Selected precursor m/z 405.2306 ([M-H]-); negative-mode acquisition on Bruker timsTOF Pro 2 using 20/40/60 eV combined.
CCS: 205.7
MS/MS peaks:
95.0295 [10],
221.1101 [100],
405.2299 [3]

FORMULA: C21H31FN4O3
SMILES: CC(C)(CNC(=O)N1CCC(NC(=O)c2ccc(F)cc2)CC1)N1CCOCC1
